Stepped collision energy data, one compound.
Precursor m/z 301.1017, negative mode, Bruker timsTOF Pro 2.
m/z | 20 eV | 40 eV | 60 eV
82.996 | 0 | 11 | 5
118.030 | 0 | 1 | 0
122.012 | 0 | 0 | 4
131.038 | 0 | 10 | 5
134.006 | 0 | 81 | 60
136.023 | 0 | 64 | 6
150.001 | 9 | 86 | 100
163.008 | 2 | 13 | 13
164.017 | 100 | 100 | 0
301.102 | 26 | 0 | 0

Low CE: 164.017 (C8H6NOS-) most intense. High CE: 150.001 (C7H4NOS-) most intense.
{"adduct": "[M-H]-", "formula": "C16H18N2O2S", "smiles": "O=C(Cn1ccc(=O)c2sccc21)NC(C1CC1)C1CC1"}
